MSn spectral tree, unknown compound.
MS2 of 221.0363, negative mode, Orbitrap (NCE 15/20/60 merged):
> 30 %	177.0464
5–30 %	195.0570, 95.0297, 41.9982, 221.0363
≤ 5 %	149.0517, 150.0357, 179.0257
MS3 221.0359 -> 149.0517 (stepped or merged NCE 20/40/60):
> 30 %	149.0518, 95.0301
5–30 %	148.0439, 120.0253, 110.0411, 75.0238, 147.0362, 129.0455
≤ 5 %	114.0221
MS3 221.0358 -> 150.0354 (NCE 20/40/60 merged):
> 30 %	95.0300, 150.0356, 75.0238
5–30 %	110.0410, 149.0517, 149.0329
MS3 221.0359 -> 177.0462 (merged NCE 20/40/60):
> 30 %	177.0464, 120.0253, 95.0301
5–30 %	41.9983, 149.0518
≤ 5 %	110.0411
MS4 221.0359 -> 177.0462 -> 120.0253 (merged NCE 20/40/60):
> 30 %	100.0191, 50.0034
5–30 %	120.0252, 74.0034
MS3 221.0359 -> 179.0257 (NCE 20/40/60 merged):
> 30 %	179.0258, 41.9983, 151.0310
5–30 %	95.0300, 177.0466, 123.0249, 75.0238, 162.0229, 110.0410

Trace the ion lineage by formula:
C10H6FN2O3- -(C2O3)-> C8H6FN2-
C10H6FN2O3- -(CO2)-> C9H6FN2O- -(C2H3NO)-> C7H3FN-
C10H6FN2O3- -(C2H2O)-> C8H4FN2O2-
adduct: [M-H]-
formula: C10H7FN2O3
smiles: O=C(O)Cn1cnc2ccc(F)cc2c1=O
